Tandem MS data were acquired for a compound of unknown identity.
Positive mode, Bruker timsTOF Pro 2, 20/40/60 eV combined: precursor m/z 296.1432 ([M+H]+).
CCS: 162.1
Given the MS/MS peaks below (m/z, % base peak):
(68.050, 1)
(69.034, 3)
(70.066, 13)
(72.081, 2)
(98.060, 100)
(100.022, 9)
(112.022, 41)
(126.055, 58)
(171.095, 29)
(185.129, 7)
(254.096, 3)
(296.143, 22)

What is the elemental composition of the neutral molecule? C14H21N3O2S. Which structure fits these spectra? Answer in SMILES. CC(C)N(CCc1nccs1)C(=O)CN1CCCC1=O.
